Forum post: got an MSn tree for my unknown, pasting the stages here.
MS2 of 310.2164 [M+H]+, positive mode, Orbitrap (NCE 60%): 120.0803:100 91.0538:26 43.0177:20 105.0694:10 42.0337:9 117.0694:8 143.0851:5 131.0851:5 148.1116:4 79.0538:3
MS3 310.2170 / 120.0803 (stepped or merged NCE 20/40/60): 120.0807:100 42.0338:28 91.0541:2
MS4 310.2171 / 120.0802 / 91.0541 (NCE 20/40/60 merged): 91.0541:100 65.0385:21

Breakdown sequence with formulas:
C21H28NO+, minus C13H18O gives C8H10N+, minus CH3N gives C7H7+
FORMULA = C21H27NO
SMILES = C1(C)C(c2ccccc2)N(C)C(c2ccccc2)C(C)C1(C)O
